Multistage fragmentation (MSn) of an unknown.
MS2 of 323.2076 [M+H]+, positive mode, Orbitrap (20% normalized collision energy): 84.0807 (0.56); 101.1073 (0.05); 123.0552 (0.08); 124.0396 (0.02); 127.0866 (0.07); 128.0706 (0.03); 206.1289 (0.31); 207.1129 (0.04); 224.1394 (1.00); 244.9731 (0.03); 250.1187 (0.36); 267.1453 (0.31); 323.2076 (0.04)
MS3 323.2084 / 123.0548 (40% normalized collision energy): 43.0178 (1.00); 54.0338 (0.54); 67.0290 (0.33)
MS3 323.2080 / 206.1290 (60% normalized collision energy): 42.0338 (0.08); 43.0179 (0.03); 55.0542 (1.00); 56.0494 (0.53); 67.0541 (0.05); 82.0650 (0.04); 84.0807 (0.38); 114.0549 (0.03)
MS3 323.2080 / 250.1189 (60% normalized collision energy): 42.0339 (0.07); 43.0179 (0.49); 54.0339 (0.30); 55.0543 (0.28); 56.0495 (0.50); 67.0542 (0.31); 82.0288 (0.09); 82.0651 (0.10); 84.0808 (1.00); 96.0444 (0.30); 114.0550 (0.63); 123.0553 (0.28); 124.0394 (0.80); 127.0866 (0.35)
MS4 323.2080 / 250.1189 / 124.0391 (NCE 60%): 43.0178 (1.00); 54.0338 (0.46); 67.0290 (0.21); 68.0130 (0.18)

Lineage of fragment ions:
C16H27N4O3+, minus C10H20N2O2 gives C6H7N2O+
C16H27N4O3+, minus C5H11NO2 gives C11H16N3O+
C16H27N4O3+, minus C4H11N gives C12H16N3O3+, minus C6H10N2O gives C6H6NO2+
Which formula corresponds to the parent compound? C16H26N4O3
Propose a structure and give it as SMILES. Cc1cc(CC(=O)NC2CCN(C(=O)NC(C)(C)C)CC2)no1
